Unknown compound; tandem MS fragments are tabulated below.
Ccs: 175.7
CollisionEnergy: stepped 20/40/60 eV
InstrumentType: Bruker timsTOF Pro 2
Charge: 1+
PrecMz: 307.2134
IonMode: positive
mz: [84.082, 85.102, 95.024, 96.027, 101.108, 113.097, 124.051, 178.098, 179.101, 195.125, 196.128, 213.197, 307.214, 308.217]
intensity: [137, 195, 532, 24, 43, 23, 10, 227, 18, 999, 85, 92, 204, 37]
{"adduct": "[M+H]+", "precursor_ion": "C16H27N4O2+", "fragments": "213.197 C12H25N2O+, 195.125 C9H15N4O+, 178.098 C9H12N3O+, 101.108 C5H13N2+, 95.024 C4H3N2O+, 85.102 C6H13+, 84.082 C5H10N+", "formula": "C16H26N4O2", "smiles": "CC(C(=O)NC1CCN(C(=O)c2cn[nH]c2)CC1)C(C)(C)C"}
